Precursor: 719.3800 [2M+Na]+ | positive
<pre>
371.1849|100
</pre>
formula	C21H24N4O
fragments	371.1849 C21H24N4NaO+
instrument	Bruker timsTOF Pro 2
collision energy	40 eV
ccs	263.7
